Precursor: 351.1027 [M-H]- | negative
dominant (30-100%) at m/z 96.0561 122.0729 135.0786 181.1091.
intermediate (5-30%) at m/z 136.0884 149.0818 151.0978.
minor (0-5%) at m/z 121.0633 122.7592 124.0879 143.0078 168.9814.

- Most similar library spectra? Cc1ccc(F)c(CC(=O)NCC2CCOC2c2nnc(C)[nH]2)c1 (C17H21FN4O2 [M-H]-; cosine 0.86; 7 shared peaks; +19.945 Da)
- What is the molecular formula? C16H18ClFN4O2
- Give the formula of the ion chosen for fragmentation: C16H17ClFN4O2-
- Label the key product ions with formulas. 181.1091 C8H13N4O-, 151.0978 C7H11N4-, 136.0884 C7H10N3-, 122.0729 C6H8N3-, 96.0561 C4H6N3-
- Please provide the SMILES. Cc1nnc(C2OCCC2CNC(=O)Cc2ccc(F)cc2Cl)[nH]1
- MS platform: Bruker timsTOF Pro 2
- CE: 60 eV
- Collision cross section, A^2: 189.7
